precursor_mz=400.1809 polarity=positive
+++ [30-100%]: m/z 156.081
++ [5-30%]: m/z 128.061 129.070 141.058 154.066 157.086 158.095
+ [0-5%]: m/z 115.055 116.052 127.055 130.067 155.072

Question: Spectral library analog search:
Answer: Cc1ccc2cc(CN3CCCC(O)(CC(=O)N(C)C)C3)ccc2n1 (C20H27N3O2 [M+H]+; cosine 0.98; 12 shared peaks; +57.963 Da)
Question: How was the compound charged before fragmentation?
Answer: [M+H]+
Question: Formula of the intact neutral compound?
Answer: C20H25N5O2S
Question: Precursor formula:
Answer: C20H26N5O2S+
Question: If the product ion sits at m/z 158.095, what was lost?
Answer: C9H14N4O2S
Question: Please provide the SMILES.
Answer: Cc1ccc2cc(CN3CCN(S(=O)(=O)c4cn(C)c(C)n4)CC3)ccc2n1
Question: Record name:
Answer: 6-({4-[(1,2-dimethyl-1H-imidazol-4-yl)sulfonyl]piperazin-1-yl}methyl)-2-methylquinoline
Question: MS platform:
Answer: Bruker timsTOF Pro 2
Question: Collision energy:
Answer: 60 eV
Question: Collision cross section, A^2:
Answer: 199.2
